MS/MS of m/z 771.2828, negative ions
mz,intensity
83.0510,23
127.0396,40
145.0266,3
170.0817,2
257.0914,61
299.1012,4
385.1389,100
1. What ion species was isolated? [2M-H]-
2. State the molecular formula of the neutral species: C18H21F3N2O4
3. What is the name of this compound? 3-methyl-5-oxo-5-{4-[4-(trifluoromethyl)benzoyl]piperazin-1-yl}pentanoic acid
4. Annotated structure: CC(CC(=O)O)CC(=O)N1CCN(C(=O)c2ccc(C(F)(F)F)cc2)CC1
5. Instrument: Bruker timsTOF Pro 2
6. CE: 60 eV
7. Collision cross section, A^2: 258.8
